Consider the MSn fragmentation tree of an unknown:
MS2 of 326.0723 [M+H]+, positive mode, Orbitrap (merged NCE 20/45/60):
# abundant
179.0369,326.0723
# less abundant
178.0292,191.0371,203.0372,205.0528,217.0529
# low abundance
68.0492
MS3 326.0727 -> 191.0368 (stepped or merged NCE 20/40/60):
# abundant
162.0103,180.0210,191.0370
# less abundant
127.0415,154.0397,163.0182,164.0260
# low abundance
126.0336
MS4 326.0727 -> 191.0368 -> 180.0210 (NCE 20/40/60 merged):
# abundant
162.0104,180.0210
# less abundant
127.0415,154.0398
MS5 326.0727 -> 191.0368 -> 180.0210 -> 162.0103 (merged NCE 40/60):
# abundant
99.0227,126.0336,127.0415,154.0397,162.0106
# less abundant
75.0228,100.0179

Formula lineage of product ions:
C14H17ClN3O2S+ -(C4H9NO2S)-> C10H8ClN2+
- Molecular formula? C14H16ClN3O2S
- Output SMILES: CS(=O)(=O)N1CCN(c2ccc3cc(Cl)ccc3n2)CC1
